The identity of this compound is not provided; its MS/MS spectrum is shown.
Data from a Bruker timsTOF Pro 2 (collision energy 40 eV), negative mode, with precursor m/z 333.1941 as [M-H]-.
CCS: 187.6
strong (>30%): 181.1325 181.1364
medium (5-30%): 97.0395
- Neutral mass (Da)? 334.2005
- Interpreted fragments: 181.1364 C10H17N2O-; 97.0395 C4H5N2O-
- Determine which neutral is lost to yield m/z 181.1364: C7H8N2O2
- Identify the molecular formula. C17H26N4O3
- Canonical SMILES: Cc1noc(CCCC(=O)NC2(C(=O)NCC3CC3)CCCC2)n1
- Name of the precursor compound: N-(cyclopropylmethyl)-1-[4-(3-methyl-1,2,4-oxadiazol-5-yl)butanamido]cyclopentane-1-carboxamide
